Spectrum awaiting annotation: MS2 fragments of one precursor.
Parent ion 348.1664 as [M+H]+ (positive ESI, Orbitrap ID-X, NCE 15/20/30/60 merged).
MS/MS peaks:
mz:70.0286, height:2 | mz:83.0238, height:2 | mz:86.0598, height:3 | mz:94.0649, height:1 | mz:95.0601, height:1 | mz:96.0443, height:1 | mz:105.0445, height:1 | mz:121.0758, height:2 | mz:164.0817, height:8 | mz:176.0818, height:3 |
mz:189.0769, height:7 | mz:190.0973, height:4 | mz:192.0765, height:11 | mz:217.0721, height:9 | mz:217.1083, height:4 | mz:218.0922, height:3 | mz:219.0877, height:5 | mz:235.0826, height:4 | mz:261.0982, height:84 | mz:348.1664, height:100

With [M+H]+ as the ion type, we get M = 348.1664 - 1.0073 = 347.1591.
Candidates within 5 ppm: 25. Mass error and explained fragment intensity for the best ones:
C14H23F2N5OS 0.0 ppm, 84%
C16H21N5O4 -0.7 ppm, 100%
C10H22N9O3P +2.3 ppm, 84%
Fragment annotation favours C16H21N5O4, with a -0.7 ppm error and RDBE of 9.
Which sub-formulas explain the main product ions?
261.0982 C12H13N4O3+, loss of morpholine (C4H9NO)
235.0826 C10H11N4O3+, loss of C6H11NO
219.0877 C10H11N4O2+, loss of C6H11NO2
217.1083 C11H13N4O+, loss of C5H9NO3
217.0721 C10H9N4O2+, loss of C6H13NO2
189.0769 C9H9N4O+, loss of C7H13NO3
86.0598 C4H8NO+, loss of C12H14N4O3
Fragmentation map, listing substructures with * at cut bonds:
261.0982 *CCn1c(=O)c2c(nc3oc(C)c(C)n32)n(C)c1=O
235.0826 *n1c(=O)c2c(nc3oc(C)c(C)n32)n(C)c1=O
86.0598 *N1CCOCC1
We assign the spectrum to 1,6,7-trimethyl-3-(2-morpholinoethyl)oxazolo[2,3-f]purine-2,4(1H,3H)-dione, formula C16H21N5O4, SMILES Cc1oc2nc3c(c(=O)n(CCN4CCOCC4)c(=O)n3C)n2c1C.
